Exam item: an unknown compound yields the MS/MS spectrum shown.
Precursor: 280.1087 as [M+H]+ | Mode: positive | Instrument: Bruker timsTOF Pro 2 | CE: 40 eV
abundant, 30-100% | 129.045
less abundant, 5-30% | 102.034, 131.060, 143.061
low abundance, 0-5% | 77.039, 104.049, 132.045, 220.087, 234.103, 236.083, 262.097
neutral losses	H2O (water) to 262.097
formula	C16H13N3O2
groups	amide; methoxy; benzene ring
smiles	COc1ccccc1NC(=O)c1cnc2ccccc2n1
